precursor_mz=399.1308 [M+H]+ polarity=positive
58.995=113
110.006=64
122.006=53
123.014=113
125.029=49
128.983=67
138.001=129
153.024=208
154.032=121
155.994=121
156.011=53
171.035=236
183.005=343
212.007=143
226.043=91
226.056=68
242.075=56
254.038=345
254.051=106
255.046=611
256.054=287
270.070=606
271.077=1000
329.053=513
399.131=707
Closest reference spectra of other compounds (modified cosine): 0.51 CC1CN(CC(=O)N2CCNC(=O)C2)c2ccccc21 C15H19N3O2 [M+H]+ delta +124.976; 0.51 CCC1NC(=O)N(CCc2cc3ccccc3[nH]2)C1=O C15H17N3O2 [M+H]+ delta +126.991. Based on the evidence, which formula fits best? C20H22N4OS2. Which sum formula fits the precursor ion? C20H23N4OS2+. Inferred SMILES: CCCCCSc1nnc2n(-c3ccccc3)c(=O)c3c(C)c(C)sc3n12. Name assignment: 2,3-dimethyl-8-(pentylsulfanyl)-5-phenylthieno[3,2-e][1,2,4]triazolo[4,3-a]pyrimidin-4(5H)-one. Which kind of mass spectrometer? Orbitrap ID-X, MSn scans merged into one pseudo-MS2. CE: merged NCE 20/40/45/60.
